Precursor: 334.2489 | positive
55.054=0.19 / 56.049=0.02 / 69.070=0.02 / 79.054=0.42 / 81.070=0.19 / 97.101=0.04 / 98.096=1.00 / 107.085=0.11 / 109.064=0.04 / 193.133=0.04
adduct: [M+H]+
neutral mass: 333.2416
candidate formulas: C19H31N3O2 (0.0 ppm), C14H32ClN7 (+2.6 ppm), C16H32FN3O3 (-3.4 ppm); 6 CHNOPSFCl formulas within 5 ppm
formula: C19H31N3O2
fragments: 193.133 C11H17N2O+; 109.064 C7H9O+; 107.085 C8H11+; 98.096 C6H12N+; 97.101 C7H13+; 81.070 C6H9+; 79.054 C6H7+; 55.054 C4H7+
smiles: CC(C)c1noc(C2(NC(=O)CCC3CCCC3)CCCCC2)n1
instrument: Orbitrap ID-X
collision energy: NCE 60%
